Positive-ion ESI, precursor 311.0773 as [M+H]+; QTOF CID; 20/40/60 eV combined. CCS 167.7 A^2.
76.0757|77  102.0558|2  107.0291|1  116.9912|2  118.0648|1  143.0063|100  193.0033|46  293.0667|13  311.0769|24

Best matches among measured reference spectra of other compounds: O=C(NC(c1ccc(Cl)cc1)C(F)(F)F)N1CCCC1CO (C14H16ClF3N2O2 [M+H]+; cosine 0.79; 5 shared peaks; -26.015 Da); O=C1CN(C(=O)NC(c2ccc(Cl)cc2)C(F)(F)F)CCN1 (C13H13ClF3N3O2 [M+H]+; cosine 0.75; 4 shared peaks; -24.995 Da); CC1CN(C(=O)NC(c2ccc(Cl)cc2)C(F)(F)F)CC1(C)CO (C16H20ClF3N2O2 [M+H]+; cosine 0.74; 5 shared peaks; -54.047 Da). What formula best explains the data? C12H14ClF3N2O2. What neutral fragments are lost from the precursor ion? H2O (water) to 293.0667. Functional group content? alcohol; urea; benzene ring; trifluoromethyl; aryl chloride. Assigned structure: CN(CCO)C(=O)NC(c1ccc(Cl)cc1)C(F)(F)F.
